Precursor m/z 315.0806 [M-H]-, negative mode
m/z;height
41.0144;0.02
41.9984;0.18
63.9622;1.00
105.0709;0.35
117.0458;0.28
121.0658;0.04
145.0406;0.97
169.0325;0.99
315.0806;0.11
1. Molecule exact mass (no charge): 316.0882
2. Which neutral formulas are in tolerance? C16H16N2O3S (-0.9 ppm), C19H12F4 (+1.1 ppm), C16H14ClFN4 (-3.9 ppm); 34 CHNOPSFCl formulas within 5 ppm
3. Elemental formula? C16H16N2O3S
4. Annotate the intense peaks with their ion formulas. 169.0325 C8H9O2S-; 145.0406 C8H5N2O-; 117.0458 C7H5N2-; 105.0709 C8H9-; 63.9622 O2S-
5. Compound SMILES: Cc1ccc(S(=O)(=O)N2CC(=O)Nc3ccccc32)cc1C
6. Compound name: 4-[(3,4-dimethylphenyl)sulfonyl]-3,4-dihydro-2(1H)-quinoxalinone
7. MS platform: Orbitrap ID-X, MSn scans merged into one pseudo-MS2
8. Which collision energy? merged NCE 15/20/40/60
